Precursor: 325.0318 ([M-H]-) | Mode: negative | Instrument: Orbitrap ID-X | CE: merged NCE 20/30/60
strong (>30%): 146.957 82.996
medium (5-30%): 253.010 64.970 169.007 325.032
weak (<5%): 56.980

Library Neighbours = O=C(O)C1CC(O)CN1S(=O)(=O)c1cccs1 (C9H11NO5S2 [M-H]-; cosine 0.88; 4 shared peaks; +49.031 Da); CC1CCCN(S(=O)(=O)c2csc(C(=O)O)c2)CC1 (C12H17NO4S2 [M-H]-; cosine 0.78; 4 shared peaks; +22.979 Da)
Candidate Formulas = C13H14N2O4S2 (-1.3 ppm), C13H9ClF2N4O2 (+2.7 ppm), C9H2F4N10 (-2.8 ppm), C9H17ClF2O6S (-3.6 ppm), C17H6N6S (+4.9 ppm); 54 CHNOPSFCl formulas within 5 ppm
Formula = C13H14N2O4S2
Fragments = 253.010 C10H9N2O2S2-; 146.957 C4H3O2S2-; 82.996 C4H3S-
Groups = carboxylic acid, sulfonamide, pyridine, thiophene
Smiles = CC(C(=O)O)N(Cc1cccnc1)S(=O)(=O)c1ccsc1
